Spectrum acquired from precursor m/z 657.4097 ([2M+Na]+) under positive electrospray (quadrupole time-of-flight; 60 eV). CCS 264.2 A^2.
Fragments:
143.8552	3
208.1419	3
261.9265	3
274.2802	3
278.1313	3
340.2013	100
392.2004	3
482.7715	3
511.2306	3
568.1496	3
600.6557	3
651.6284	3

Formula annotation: C18H27N3O2. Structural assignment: CC(=O)Nc1ccc(C)cc1NCC(=O)NC1CCC(C)CC1. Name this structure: 2-[(2-acetamido-5-methylphenyl)amino]-N-(4-methylcyclohexyl)acetamide.
